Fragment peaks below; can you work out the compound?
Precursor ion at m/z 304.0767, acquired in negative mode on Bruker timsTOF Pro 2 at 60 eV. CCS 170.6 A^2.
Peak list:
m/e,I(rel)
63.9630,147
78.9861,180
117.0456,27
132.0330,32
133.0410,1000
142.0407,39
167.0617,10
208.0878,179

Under [M-H]-, neutral M equals 304.0767 + 1.0073 = 305.0840 Da.
Note: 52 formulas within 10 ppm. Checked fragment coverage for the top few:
C14H15N3O3S +1.8 ppm, 100%
C11H16FN3O4S -1.9 ppm, 97%
C12H20NO4PS -3.6 ppm, 100%
C10H19F3NO2PS +4.4 ppm, 98%
C8H16N7O2PS +5.2 ppm, 100%
Equal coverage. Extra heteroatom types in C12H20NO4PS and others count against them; C14H15N3O3S stands (+1.8 ppm, RDBE 9).
Fragment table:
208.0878 C13H10N3-, loss of CH4O3S
133.0410 C7H5N2O-, loss of C7H9NO2S
132.0330 C7H4N2O-, loss of C7H10NO2S
78.9861 CH3O2S-, loss of C13H11N3O
63.9630 O2S-, loss of C14H14N3O
Structural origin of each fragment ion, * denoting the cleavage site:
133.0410 *NC(=O)c1cccc(C)n1
132.0330 *Nc1ccccc1NC(*)=O
78.9861 *S(C)(=O)=O
Formula C14H15N3O3S - structure Cc1cccc(C(=O)Nc2ccccc2NS(C)(=O)=O)n1.
